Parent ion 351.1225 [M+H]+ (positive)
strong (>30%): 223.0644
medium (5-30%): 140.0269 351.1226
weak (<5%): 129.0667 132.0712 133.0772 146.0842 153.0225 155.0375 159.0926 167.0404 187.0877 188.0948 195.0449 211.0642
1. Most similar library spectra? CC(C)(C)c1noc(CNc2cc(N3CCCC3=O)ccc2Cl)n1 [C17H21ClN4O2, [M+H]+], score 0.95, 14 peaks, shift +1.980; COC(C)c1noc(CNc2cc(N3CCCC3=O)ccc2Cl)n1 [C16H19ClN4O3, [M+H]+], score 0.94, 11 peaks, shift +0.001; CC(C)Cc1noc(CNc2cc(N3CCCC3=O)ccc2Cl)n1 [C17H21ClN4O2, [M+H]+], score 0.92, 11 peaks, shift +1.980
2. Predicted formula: C16H19ClN4O3
3. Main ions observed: 223.0644 C11H12ClN2O+, 140.0269 C7H7ClN+
4. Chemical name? 1-[4-chloro-3-({[3-(2-methoxyethyl)-1,2,4-oxadiazol-5-yl]methyl}amino)phenyl]pyrrolidin-2-one
5. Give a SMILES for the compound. COCCc1noc(CNc2cc(N3CCCC3=O)ccc2Cl)n1
6. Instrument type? Bruker timsTOF Pro 2
7. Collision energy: 20/40/60 eV combined
8. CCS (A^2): 173.5
